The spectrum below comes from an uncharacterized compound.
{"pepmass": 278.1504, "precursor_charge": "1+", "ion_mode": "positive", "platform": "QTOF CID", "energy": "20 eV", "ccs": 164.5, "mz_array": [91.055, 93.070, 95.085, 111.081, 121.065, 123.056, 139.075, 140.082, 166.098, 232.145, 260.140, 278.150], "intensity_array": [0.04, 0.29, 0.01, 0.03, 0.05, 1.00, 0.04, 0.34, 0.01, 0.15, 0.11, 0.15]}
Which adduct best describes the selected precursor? [M+H]+
Which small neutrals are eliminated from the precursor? H2O (water) to 260.140; CH2O2 (formic acid (or H2O + CO)) to 232.145
Empirical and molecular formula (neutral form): C14H19N3O3
Substructure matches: carboxylic acid; amide; pyrazole
Assigned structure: Cc1cn(C)nc1C(=O)NC1CC2CC(C(=O)O)CC21
